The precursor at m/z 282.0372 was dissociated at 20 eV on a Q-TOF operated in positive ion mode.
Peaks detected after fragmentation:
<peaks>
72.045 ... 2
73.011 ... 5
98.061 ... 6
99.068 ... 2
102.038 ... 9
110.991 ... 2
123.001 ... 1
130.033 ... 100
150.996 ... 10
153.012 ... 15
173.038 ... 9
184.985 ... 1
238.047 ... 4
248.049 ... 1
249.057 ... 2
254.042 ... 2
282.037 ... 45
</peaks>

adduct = [M+H]+
formula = C11H11N3O2S2
smiles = c1(SC2CCN(C)C2=O)nnc(-c2cccs2)o1
name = 1-methyl-3-{[5-(thiophen-2-yl)-1,3,4-oxadiazol-2-yl]sulfanyl}pyrrolidin-2-one
